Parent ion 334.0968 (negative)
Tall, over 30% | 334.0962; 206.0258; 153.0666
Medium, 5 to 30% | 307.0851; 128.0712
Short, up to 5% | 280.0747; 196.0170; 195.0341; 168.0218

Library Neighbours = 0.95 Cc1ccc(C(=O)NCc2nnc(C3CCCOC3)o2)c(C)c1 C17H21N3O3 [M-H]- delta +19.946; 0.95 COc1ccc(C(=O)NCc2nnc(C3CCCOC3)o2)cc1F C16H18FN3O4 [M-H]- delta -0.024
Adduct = [M-H]-
Neutral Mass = 335.1037
Candidate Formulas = C16H18ClN3O3 (+1.2 ppm), C10H22FNO8S (-2.8 ppm), C9H20F3N5OS2 (-6.1 ppm), C17H13N5O3 (+6.7 ppm), C11H20F3NO5S (+7.9 ppm); 72 CHNOPSFCl formulas within 10 ppm
Formula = C16H18ClN3O3
Groups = amide, benzene ring, aryl chloride
Smiles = C(NC(=O)c1ccc(Cl)c(C)c1)c1nnc(C2CCCOC2)o1
Instrument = Bruker timsTOF Pro 2
Collision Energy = 20 eV
Ccs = 187.5
